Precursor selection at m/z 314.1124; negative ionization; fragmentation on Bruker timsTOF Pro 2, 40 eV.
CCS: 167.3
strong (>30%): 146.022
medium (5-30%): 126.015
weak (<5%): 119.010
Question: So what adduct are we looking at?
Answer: [M-H]-
Question: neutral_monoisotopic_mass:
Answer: 315.1195
Question: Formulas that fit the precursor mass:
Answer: C10H22ClN3O6 (-0.1 ppm), C14H16F3N3O2 (+0.7 ppm), C13H27Cl2NOS (+2.0 ppm), C17H15F2N3O (+4.3 ppm), C12H15F6N3 (+8.4 ppm); 43 CHNOPSFCl formulas within 10 ppm
Question: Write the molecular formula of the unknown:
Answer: C14H16F3N3O2
Question: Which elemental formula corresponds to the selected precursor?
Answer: C14H15F3N3O2-
Question: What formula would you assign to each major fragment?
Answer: 146.022 C6H3F3N-; 126.015 C6H2F2N-
Question: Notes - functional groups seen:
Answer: amide, pyridine, pyrrolidine, trifluoromethyl
Question: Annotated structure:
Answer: O=C(NCCC(=O)N1CCCC1)c1cnccc1C(F)(F)F
